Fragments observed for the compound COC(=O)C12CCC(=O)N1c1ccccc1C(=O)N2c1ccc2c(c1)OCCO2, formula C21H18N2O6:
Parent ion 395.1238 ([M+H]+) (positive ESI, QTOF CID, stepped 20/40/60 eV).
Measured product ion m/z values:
**Short** 307.1072 144.0453 130.0352 128.0498 107.0131
**Medium** 335.1025 216.0664 200.0712 188.0711 184.0399 172.0764 157.0529 156.0451 152.0710 144.0811 129.0577
**Tall** 395.1241 244.0611 212.0349 185.0477
CCS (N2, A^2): 186.8
